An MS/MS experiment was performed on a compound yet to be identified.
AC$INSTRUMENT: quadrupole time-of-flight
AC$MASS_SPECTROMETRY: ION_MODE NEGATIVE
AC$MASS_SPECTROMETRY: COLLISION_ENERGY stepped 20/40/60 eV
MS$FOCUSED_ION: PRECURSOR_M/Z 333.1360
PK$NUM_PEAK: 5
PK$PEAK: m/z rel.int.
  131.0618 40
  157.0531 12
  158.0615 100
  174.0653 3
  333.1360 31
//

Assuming [M-H]-, subtracting the adduct gives 333.1360 + 1.0073 = 334.1433 Da for the neutral.
Candidate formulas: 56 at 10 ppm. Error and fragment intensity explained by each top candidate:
C19H18N4O2 +0.9 ppm, 100%
C12H18N10S -1.2 ppm, 100%
C14H19ClN8 +3.5 ppm, 100%
Fragment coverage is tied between C19H18N4O2 and C12H18N10S; the assignment is C19H18N4O2 (+0.9 ppm, RDBE 13).
Going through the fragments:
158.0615 C10H8NO-, loss of C9H9N3O
131.0618 C8H7N2-, loss of C11H10N2O2
Pretty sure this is Cc1ccc2ncc(C(=O)NC(C)c3ccc4c(c3)CC(=O)N4)n2c1 - formula checks out as C19H18N4O2.
